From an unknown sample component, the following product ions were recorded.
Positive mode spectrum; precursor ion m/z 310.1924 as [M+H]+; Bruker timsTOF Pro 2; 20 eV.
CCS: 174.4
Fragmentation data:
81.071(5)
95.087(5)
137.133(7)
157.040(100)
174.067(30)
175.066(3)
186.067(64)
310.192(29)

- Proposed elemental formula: C19H23N3O
- Putative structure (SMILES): c1ccc(C(=O)N2CC3(CCCC3)C2C(C)C)c2nccnc12
